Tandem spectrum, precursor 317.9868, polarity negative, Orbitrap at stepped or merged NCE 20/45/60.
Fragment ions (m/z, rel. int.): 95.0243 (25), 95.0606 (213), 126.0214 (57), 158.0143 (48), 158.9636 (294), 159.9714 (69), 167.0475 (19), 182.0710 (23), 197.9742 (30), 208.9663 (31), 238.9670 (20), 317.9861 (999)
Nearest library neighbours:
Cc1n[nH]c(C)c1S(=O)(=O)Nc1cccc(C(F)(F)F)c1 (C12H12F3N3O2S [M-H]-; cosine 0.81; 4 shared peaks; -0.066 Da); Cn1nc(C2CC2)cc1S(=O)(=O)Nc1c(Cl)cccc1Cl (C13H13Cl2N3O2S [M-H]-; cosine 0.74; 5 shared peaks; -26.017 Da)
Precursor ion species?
[M-H]-
Formulas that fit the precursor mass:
C7HClF3N9O (-1.2 ppm), C11H11Cl2N3O2S (-2.6 ppm), C12H6ClN5O2S (+3.1 ppm), C9H5Cl2F2N7 (-3.4 ppm), C11H8Cl2F5N (-4.1 ppm); 33 CHNOPSFCl formulas within 5 ppm
Assigned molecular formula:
C11H11Cl2N3O2S
Write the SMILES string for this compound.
Cc1nn(C)cc1S(=O)(=O)Nc1ccc(Cl)c(Cl)c1
